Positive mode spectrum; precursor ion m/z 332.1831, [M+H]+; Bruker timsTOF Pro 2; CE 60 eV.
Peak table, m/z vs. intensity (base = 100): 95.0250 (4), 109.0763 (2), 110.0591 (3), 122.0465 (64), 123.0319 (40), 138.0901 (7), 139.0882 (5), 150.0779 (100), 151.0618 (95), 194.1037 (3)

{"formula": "C15H21N7O2", "smiles": "Cc1n[nH]c(C)c1C1COCCN1C(=O)c1nc2n(n1)CCCN2", "name": "3-(3,5-dimethyl-1H-pyrazol-4-yl)-4-{4H,5H,6H,7H-[1,2,4]triazolo[1,5-a]pyrimidine-2-carbonyl}morpholine"}
